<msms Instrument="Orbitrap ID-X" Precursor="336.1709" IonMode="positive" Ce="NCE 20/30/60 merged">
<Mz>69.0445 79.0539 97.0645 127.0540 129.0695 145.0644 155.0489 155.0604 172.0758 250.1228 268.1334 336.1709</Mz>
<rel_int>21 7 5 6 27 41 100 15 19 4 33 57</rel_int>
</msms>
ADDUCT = [M+H]+
FORMULA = C20H21N3O2
GROUPS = amide; alcohol; benzene ring; imidazole
SMILES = C1C(Cn2ccnc2)CC(NC(=O)c2ccc3ccccc3c2)C1O
